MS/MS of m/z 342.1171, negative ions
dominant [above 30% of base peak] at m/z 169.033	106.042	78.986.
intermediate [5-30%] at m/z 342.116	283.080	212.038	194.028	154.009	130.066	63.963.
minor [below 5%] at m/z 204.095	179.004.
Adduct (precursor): [M-H]-. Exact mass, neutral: 343.1242. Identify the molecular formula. C19H21NO3S. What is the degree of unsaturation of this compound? 10. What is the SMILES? O=S(C)(=O)c1cc(C(=O)NC2(C)Cc3ccccc3C2)ccc1C. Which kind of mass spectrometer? Bruker timsTOF Pro 2. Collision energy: 40 eV. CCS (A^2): 188.6.
